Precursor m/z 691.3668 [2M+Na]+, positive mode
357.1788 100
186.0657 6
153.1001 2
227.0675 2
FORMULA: C18H26N2O4
SMILES: CC=Cc1ccc(OCC(=O)N2CCN(CCO)CC2)c(OC)c1
INSTRUMENT: Bruker timsTOF Pro 2
COLLISION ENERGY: 20/40/60 eV combined
CCS: 283.2
